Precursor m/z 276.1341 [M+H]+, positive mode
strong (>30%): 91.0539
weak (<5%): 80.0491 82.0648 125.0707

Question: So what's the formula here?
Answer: C14H17N3O3
Question: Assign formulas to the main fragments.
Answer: 91.0539 C7H7+
Question: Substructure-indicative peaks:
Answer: 91.0539 = benzyl/tropylium
Question: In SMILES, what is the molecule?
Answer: NC(=O)C1CCC2CN1C(=O)N2OCc1ccccc1
Question: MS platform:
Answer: Orbitrap ID-X
Question: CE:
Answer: NCE 30
